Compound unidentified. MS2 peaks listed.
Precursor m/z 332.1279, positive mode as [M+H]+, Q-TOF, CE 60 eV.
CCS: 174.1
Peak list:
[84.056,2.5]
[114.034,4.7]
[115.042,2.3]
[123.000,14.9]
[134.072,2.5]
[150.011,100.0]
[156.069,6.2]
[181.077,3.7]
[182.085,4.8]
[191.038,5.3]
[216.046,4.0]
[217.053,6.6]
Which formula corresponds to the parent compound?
C16H18ClN5O
What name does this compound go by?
5-chloro-2-{[(2S,4R)-4-methoxy-2-(3-methyl-1H-1,2,4-triazol-5-yl)pyrrolidin-1-yl]methyl}benzonitrile
Deduced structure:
COC1CC(c2nc(C)n[nH]2)N(Cc2ccc(Cl)cc2C#N)C1
